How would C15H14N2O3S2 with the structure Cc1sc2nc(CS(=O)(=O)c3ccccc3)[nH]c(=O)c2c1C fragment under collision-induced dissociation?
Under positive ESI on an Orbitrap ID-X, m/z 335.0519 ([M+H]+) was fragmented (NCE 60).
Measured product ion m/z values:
+++ (above 30% of base peak): m/z 166.032; 179.027; 193.043; 194.051
++ (5-30%): m/z 151.032; 154.032; 184.042
+ (below 5%): m/z 138.037; 153.024; 171.035; 192.035
